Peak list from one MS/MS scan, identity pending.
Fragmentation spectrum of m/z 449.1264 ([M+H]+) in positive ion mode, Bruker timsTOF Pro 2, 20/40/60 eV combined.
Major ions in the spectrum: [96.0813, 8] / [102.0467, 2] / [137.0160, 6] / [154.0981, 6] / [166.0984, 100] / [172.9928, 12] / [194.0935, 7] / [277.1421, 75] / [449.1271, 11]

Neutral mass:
448.1181
Give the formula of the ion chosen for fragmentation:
C20H23Cl2N6O2+
Product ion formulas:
172.9928 C8H7Cl2+, 154.0981 C7H12N3O+, 137.0160 C8H6Cl+
Any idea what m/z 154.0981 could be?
C7H12N3O+
Neutral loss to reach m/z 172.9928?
C12H16N6O2
Composition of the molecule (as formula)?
C20H22Cl2N6O2
Unsaturation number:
12
Predicted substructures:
amide, benzene ring, pyrazole, aryl chloride
Identify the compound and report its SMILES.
CC(c1cc(Cl)ccc1Cl)n1nccc1NC(=O)Cn1nc2n(c1=O)CCCCC2
